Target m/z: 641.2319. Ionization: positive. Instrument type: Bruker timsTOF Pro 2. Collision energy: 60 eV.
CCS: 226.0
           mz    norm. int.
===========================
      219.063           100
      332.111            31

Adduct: [2M+Na]+
Formula: C15H19NO6
Fragments: 332.111 C15H19NNaO6+
Smiles: COc1ccccc1OCCC(=O)N1CCOCC1C(=O)O
